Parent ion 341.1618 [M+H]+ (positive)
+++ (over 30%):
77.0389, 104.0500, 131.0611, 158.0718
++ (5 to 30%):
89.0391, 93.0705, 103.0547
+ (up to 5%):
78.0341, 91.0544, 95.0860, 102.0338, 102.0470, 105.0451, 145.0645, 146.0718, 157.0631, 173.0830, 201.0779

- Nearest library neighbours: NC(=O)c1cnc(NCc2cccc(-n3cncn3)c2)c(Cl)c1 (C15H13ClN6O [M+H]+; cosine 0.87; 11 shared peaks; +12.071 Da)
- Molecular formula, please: C18H20N4O3
- Fragment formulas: 158.0718 C9H8N3+; 104.0500 C7H6N+; 103.0547 C8H7+; 95.0860 C7H11+; 93.0705 C7H9+; 91.0544 C7H7+; 89.0391 C7H5+; 77.0389 C6H5+
- Give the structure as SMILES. O=C(O)C12CCC(C(=O)NCc3cccc(-n4cncn4)c3)(CC1)C2
- Instrument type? Bruker timsTOF Pro 2
- Which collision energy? 60 eV
- Collision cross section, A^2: 185.8
